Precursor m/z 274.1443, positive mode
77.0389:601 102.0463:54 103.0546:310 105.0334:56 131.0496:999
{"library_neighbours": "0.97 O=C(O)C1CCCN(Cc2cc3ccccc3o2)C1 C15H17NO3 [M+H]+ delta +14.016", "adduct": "[M+H]+", "neutral_mass": "273.1365", "candidate_formulas": "C8H21ClFN5O2 (+0.9 ppm), C16H19NO3 (+1.9 ppm), C13H20FNO4 (-2.2 ppm); 13 CHNOPSFCl formulas within 10 ppm", "formula": "C16H19NO3", "diagnostic_ions": "77.0389 = phenyl", "smiles": "O=C(O)C1(C)CCN(Cc2cc3ccccc3o2)CC1", "name": "1-[(1-benzofuran-2-yl)methyl]-4-methylpiperidine-4-carboxylic acid", "instrument": "Bruker timsTOF Pro 2", "collision_energy": "60 eV", "ccs": "166.4"}
